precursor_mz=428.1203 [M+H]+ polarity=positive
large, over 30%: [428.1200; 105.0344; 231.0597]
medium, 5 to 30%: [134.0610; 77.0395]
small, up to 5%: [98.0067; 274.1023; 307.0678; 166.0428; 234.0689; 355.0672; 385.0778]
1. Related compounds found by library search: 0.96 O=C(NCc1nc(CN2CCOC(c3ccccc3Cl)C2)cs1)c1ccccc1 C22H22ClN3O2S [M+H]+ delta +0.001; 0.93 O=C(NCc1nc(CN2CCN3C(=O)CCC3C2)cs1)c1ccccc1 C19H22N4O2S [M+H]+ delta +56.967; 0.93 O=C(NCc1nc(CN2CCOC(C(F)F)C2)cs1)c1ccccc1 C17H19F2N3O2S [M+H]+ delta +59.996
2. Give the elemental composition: C22H22ClN3O2S
3. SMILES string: O=C(NCc1nc(CN2CCOC(c3cccc(Cl)c3)C2)cs1)c1ccccc1
4. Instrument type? Bruker timsTOF Pro 2
5. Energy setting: 20/40/60 eV combined
6. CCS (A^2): 197.1
